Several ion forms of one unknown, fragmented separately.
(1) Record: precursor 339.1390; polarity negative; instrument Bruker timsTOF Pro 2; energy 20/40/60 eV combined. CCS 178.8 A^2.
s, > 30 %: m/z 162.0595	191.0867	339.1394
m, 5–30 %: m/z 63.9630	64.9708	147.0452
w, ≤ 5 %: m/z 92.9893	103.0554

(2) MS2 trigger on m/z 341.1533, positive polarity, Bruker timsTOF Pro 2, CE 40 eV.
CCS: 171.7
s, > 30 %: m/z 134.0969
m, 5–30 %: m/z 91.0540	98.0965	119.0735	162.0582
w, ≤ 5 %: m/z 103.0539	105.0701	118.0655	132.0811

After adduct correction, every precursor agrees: 340.1463 from 339.1390 as [M-H]-; 340.1460 from 341.1533 as [M+H]+.
{"formula": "C16H24N2O4S", "fragments": "from the [M+H]+ precursor, 162.0582 C6H12NO2S+; 134.0969 C9H12N+; 119.0735 C8H9N+; 98.0965 C6H12N+; 91.0540 C7H7+", "smiles": "CN(C(Cc1ccccc1)C(=O)O)S(=O)(=O)N1CCCCCC1"}
